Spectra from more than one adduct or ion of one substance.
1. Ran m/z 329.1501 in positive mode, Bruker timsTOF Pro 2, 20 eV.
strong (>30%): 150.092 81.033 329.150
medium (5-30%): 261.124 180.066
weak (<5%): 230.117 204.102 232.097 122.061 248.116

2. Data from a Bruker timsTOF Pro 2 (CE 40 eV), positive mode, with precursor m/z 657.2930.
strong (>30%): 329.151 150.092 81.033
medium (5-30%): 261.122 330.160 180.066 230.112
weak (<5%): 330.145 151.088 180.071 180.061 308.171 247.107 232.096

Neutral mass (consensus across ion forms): 328.1428 from 329.1501 as [M+H]+; 328.1429 from 657.2930 as [2M+H]+
Give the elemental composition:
C18H20N2O4
Which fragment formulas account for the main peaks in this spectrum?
from the [M+H]+ precursor, 261.124 C14H17N2O3+, 180.066 C9H10NO3+, 150.092 C9H12NO+, 81.033 C5H5O+
Inferred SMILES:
CCOc1ccc(N2CC(C(=O)NCc3ccco3)CC2=O)cc1
Identity:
1-(4-ethoxyphenyl)-N-[(furan-2-yl)methyl]-5-oxopyrrolidine-3-carboxamide
